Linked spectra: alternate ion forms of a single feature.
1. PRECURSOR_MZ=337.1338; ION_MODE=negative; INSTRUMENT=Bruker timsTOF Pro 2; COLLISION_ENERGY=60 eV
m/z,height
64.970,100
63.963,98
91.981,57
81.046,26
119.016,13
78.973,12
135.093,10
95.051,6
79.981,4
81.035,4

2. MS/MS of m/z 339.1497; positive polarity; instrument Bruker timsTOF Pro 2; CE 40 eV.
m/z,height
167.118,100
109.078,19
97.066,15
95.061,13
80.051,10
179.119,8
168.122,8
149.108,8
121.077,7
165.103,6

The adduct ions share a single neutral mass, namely 338.1411 from 337.1338 as [M-H]-; 338.1424 from 339.1497 as [M+H]+.
Formula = C15H22N4O3S
Fragments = from the [M-H]- precursor, 119.016 C4H7O2S-; 91.981 CH2NO2S-; 81.046 C4H5N2-; 64.970 HO2S-; 63.963 O2S-
Smiles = Cn1nccc1C1OCCCC1CNS(=O)(=O)CC1(C#N)CC1
